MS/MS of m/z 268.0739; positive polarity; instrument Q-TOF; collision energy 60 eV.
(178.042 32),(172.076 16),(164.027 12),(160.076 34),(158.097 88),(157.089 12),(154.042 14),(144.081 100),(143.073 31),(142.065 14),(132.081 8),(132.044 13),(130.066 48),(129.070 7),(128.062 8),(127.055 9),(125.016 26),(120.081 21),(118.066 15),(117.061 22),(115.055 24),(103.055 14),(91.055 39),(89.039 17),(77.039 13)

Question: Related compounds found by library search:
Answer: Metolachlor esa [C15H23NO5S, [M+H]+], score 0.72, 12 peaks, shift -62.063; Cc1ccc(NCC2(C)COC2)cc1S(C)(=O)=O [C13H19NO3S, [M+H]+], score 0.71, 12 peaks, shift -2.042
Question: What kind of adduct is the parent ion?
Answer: [M+H]+
Question: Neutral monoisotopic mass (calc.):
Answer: 267.0662
Question: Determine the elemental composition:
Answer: C13H14ClNO3
Question: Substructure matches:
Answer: carboxylic acid; amide; benzene ring; aryl chloride
Question: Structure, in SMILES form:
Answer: Cc1ccc(N(C)C(=O)C2CC2C(=O)O)cc1Cl
